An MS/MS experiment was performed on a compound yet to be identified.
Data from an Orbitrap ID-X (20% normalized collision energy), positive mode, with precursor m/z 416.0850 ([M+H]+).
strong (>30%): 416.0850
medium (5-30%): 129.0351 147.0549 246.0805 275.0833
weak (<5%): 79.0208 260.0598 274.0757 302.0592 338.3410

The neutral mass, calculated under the [M+H]+ assumption, is 416.0850 - 1.0073 = 415.0777 Da.
Considering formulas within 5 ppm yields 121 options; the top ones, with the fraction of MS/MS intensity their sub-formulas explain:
C18H14F5N3OS -0.1 ppm, 98%
C13H20F2N3O6PS -0.3 ppm, 98%
C16H11F2N9OS +0.5 ppm, 98%
C12H16F3N5O6S +0.9 ppm, 98%
C18H17N5O3S2 +1.1 ppm, 98%
Coverage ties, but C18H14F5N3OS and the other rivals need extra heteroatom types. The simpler C18H17N5O3S2 is right (+1.1 ppm; RDBE 13).
Fragment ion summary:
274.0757 C12H12N5OS+, loss of C6H6O2S
246.0805 C11H12N5S+, loss of C7H6O3S
Possible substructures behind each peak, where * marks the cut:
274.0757 *Nc1cc(-c2nn3c(CC)nnc3s2)ccc1OC
246.0805 *Nc1cc(-c2nn3c(CC)nnc3s2)ccc1*
It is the C18H17N5O3S2 compound drawn as CCc1nnc2sc(-c3ccc(OC)c(NS(=O)(=O)c4ccccc4)c3)nn12.
